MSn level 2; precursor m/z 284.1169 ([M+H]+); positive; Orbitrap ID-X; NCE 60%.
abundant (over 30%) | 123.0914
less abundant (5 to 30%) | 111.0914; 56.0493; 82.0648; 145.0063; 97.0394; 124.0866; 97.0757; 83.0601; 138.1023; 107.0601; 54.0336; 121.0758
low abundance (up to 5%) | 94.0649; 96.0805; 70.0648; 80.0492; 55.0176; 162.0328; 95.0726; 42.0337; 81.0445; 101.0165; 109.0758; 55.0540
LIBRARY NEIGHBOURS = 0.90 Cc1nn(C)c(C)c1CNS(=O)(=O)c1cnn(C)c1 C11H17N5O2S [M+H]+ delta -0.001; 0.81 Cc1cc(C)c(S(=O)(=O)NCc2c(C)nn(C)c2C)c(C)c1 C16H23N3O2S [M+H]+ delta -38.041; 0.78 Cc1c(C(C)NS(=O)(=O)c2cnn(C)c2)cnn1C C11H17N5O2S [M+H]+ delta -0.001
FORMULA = C11H17N5O2S
SMILES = Cc1nn(C)c(C)c1CNS(=O)(=O)c1ccnn1C
